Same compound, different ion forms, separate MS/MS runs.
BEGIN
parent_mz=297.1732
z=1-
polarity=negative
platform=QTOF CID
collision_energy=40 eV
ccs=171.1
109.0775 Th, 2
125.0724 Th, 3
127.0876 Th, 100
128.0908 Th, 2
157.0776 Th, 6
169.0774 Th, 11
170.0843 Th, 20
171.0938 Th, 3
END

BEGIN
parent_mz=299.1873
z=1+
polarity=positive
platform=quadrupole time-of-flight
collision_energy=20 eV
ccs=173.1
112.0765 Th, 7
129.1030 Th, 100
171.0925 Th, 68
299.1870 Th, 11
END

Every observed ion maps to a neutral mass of 298.1805 from 297.1732 as [M-H]-, 298.1800 from 299.1873 as [M+H]+.
FORMULA: C17H22N4O
FRAGMENTS: from the [M-H]- precursor, 171.0938 C11H11N2-; 170.0843 C11H10N2-; 169.0774 C11H9N2-; 157.0776 C10H9N2-; 127.0876 C6H11N2O-
SMILES: Cc1cccc(-c2[nH]ncc2CN2CCC(CC(N)=O)C2)c1
